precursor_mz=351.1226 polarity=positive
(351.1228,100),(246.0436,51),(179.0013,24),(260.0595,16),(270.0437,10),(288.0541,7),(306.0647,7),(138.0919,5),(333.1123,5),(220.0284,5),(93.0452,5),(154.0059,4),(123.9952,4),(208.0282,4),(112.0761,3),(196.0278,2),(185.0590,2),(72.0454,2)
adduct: [M+H]+
neutral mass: 350.1146
candidate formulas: C11H22ClF3N4OS (-0.5 ppm), C10H23FN2O8S (-1.7 ppm), C16H19ClN4O3 (+2.2 ppm), C9H21F2N4O6P (-3.9 ppm), C11H17ClF2N8O (-8.2 ppm); 101 CHNOPSFCl formulas within 10 ppm
formula: C16H19ClN4O3
groups: amide, alcohol, benzene ring, pyrrolidine, pyrimidine, aryl chloride
smiles: CN(C)C(=O)CC1CN(c2nc(O)c3ccc(Cl)cc3n2)CC1O
instrument: Bruker timsTOF Pro 2
collision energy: stepped 20/40/60 eV
ccs: 181.0
